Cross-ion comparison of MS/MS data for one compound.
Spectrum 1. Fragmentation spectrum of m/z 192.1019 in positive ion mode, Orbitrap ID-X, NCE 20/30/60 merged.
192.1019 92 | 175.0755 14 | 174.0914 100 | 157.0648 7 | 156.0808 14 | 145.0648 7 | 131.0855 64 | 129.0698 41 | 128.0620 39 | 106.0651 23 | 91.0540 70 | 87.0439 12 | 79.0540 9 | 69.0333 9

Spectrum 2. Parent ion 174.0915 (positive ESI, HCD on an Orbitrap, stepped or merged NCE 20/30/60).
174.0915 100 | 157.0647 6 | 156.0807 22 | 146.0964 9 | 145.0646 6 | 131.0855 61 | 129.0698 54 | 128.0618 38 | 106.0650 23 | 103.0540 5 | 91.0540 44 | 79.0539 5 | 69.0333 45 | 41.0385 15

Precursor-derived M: 191.0946 from 192.1019 as [M+H]+; 191.0948 from 174.0915 as [M+H-H2O]+.
1. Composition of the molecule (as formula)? C11H13NO2
2. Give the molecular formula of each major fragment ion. from the [M+H]+ precursor, 174.0914 C11H12NO+; 131.0855 C10H11+; 129.0698 C10H9+; 128.0620 C10H8+; 91.0540 C7H7+
3. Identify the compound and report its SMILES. O=C(O)C1CCNC1c1ccccc1
